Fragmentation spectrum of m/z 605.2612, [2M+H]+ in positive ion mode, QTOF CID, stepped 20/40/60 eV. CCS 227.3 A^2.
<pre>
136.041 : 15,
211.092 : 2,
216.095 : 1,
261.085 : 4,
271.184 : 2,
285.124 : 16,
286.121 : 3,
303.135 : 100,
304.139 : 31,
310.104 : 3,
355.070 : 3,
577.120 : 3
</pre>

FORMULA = C16H18N2O4
FRAGMENTS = 303.135 C16H19N2O4+; 285.124 C16H17N2O3+
SMILES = COc1cc(C)c(NC(=O)c2ccc(C)[nH]c2=O)cc1OC
